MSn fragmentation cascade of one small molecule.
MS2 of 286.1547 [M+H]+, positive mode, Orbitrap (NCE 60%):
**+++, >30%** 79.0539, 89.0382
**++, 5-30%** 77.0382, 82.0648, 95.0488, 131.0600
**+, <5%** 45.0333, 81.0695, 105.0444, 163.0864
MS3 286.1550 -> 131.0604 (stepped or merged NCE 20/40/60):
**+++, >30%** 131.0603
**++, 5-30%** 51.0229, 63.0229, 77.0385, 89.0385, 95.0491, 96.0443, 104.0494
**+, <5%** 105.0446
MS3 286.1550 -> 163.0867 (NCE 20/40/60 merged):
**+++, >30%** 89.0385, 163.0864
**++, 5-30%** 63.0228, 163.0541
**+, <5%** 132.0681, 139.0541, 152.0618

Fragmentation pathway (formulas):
C16H20N3O2+ -(C8H13NO2)-> C8H7N2+
C16H20N3O2+ -(C7H9NO)-> C9H11N2O+
Question: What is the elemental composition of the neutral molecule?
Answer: C16H19N3O2
Question: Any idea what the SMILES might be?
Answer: COCc1ccc(-c2noc(C3CC(N)C4CC34)n2)cc1
